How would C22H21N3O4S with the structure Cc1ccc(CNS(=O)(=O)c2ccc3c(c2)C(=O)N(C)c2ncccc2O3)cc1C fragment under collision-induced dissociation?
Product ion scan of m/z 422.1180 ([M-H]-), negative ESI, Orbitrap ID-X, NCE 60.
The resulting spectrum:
63.9620,0.564 O2S-;
64.9698,1.000 HO2S-;
77.9651,0.024 NO2S-;
132.0327,0.035 C7H4N2O-;
147.0561,0.560;
168.0454,0.035 C11H6NO-;
198.0671,0.129;
199.0878,0.036 C12H11N2O-;
210.0438,0.033 C12H6N2O2-;
212.0592,0.073 C12H8N2O2-;
215.0285,0.037 C11H7N2OS-;
224.0590,0.048 C13H8N2O2-;
225.0672,0.597 C13H9N2O2-;
229.0085,0.029 C11H5N2O2S-;
238.0624,0.033;
239.0705,0.080;
243.0237,0.048 C12H7N2O2S-;
269.0575,0.039;
272.0275,0.024;
304.0408,0.065
